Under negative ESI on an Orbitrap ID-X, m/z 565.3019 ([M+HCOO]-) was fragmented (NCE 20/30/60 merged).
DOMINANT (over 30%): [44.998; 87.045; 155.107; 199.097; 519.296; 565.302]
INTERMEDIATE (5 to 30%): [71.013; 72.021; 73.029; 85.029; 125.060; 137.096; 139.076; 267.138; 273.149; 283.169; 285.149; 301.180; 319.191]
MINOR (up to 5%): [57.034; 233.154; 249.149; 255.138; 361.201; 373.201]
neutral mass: 520.3036
precursor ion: C30H45O10-
fragments: 519.296 C29H43O8-; 199.097 C10H15O4-; 87.045 C4H7O2-
neutral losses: CH2O2 (formic acid from the adduct) to 519.296
formula: C29H44O8
np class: Terpenoids; Steroids; Ecdysteroids
groups: lactone, ketone, alcohol, steroid-type tetracycle
name: Cyasterone
smiles: CC1OC(=O)C(C)C1CC(O)C(C)(O)C1CCC2(O)C3=CC(=O)C4CC(O)C(O)CC4(C)C3CCC12C
main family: Lamiaceae
